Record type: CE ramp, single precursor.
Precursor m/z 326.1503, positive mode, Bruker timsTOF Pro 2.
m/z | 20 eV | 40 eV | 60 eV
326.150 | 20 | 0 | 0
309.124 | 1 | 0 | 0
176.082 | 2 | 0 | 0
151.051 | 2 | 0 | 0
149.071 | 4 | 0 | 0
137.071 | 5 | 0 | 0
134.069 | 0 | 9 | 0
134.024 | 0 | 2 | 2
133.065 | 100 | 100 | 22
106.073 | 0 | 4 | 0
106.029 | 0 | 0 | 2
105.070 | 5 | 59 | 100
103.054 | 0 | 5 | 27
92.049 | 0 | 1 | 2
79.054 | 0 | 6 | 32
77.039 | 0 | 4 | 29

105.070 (C8H9+) becomes the base peak at high energy, while 133.065 (C9H9O+) holds that role at low energy.
- Precursor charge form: [M+H]+
- Which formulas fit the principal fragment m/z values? 133.065 C9H9O+; 105.070 C8H9+; 103.054 C8H7+; 77.039 C6H5+
- What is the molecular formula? C18H19N3O3
- In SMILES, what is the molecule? Cc1cc(C)cc(C(=O)N2CC3CC2C3c2ocnc2C(N)=O)c1
- Assigned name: 5-[2-(3,5-dimethylbenzoyl)-2-azabicyclo[2.1.1]hexan-5-yl]-1,3-oxazole-4-carboxamide
